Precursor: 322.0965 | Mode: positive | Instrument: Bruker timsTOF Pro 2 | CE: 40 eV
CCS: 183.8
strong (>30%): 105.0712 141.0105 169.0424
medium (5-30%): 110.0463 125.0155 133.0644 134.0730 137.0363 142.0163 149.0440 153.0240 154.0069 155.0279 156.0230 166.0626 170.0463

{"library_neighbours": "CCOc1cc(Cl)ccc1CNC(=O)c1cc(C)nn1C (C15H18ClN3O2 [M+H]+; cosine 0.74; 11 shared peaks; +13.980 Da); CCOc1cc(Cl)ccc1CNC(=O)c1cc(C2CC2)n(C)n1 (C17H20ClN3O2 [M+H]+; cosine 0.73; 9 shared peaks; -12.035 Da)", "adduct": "[M+H]+", "formula": "C15H16ClN3O3", "precursor_ion": "C15H17ClN3O3+", "smiles": "CCOc1cc(Cl)ccc1CNC(=O)c1ccc(=O)n(C)n1", "name": "N-[(4-chloro-2-ethoxyphenyl)methyl]-1-methyl-6-oxo-1,6-dihydropyridazine-3-carboxamide"}
